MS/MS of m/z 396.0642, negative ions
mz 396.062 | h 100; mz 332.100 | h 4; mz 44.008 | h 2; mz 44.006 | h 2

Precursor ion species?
[M-H]-
neutral_monoisotopic_mass:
397.0708
Formula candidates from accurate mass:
C10H14F3N9OS2 (0.0 ppm), C17H14F3N3O3S (+1.7 ppm), C12H22Cl2FNO8 (+2.1 ppm), C22H17ClFNOS (+2.9 ppm); 99 CHNOPSFCl formulas within 5 ppm
What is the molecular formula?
C17H14F3N3O3S
Predicted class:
Organoheterocyclic compounds > Azoles > Pyrazoles
List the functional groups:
methoxy; sulfonamide; benzene ring; pyrazole; aryl fluoride
Tentative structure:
COc1ccc(-c2cc(C(F)F)nn2-c2ccc(S(N)(=O)=O)cc2)cc1F
Library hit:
Deracoxib
Instrument:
Orbitrap ID-X
Energy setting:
NCE 20%
